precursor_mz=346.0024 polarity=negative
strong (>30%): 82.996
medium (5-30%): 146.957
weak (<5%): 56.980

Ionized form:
[M-H]-
Formulas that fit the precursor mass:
C13H11F2NO4S2 (-0.2 ppm), C9H8ClFN7O3P (-0.6 ppm), C11H12Cl2N5O2P (-2.6 ppm), C16H5N5O3S (-4.7 ppm); 55 CHNOPSFCl formulas within 5 ppm
Candidate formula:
C13H11F2NO4S2
Contained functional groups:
carboxylic acid; sulfonamide; benzene ring; thiophene; aryl fluoride
Structure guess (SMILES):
CN(C(C(=O)O)c1c(F)cccc1F)S(=O)(=O)c1ccsc1
MS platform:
Orbitrap ID-X
Which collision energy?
60% (normalized)
